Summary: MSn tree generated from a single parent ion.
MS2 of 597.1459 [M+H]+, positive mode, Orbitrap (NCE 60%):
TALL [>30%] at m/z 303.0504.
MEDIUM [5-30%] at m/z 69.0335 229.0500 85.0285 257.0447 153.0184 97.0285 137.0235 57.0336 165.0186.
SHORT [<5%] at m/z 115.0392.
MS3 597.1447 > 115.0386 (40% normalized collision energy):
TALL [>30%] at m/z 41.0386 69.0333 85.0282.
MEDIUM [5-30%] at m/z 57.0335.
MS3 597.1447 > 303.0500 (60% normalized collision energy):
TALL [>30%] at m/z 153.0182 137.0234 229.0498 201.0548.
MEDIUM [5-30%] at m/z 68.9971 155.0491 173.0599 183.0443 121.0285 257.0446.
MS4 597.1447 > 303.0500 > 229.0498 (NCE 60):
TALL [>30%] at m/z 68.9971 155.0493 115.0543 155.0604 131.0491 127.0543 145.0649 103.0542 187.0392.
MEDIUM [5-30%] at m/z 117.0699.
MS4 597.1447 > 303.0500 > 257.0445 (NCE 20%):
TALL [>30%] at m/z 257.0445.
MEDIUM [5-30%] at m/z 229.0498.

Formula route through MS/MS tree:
C26H29O16+ -(C21H22O13)-> C5H7O3+
C26H29O16+ -(C11H18O9)-> C15H11O7+ -(CH2O2)-> C14H9O5+
{"formula": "C26H28O16", "class": "Flavonoids / Flavonoid glycosides", "smiles": "O=c1c(OC2OC(CO)C(O)C(O)C2OC2OCC(O)(CO)C2O)c(-c2ccc(O)c(O)c2)oc2cc(O)cc(O)c12"}
